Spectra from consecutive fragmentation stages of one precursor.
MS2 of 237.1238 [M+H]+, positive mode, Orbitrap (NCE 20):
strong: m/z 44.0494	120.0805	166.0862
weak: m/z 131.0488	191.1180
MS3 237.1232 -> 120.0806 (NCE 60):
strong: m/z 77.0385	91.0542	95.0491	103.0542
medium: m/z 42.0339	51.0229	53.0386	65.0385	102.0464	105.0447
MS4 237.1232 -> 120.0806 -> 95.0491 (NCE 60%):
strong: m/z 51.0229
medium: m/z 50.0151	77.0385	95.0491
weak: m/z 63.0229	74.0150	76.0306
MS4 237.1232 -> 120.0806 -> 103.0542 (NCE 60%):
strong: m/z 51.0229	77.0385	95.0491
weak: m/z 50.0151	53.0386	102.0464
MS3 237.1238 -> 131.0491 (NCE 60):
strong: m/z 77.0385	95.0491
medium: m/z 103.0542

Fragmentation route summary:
C12H17N2O3+ -(C4H7NO3)-> C8H10N+ -(H3N)-> C8H7+
C12H17N2O3+ -(C3H10N2O2)-> C9H7O+
1. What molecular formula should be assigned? C12H16N2O3
2. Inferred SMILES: CC(N)C(=O)NC(Cc1ccccc1)C(=O)O
3. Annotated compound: Ala-phe
